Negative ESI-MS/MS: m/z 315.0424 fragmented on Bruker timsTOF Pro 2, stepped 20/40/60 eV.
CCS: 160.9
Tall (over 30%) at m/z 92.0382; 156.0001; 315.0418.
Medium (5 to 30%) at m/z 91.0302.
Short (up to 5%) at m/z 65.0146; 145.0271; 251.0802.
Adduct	[M-H]-
Candidate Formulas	C12H14Cl2N4O2 (+0.9 ppm), C13H11F3N2O2S (+1.1 ppm), C9H11F3N2O7 (-6.8 ppm), C10H15F3N2O2S2 (-9.6 ppm); 84 CHNOPSFCl formulas within 10 ppm
Formula	C13H11F3N2O2S
Rdbe	8
Smiles	O=S(=O)(Cc1ccccc1C(F)(F)F)Nc1ccncc1
